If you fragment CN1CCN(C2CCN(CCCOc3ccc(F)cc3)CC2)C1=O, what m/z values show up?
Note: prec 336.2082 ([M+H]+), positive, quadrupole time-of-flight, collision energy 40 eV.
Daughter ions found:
336.2077=5.1 236.1443=9.5 234.1291=3.7 167.1185=7.8 153.1027=2.6 139.0871=14.6 124.1124=8.1 101.0710=2.7 98.0968=100.0 96.0812=4.0 70.0652=8.5
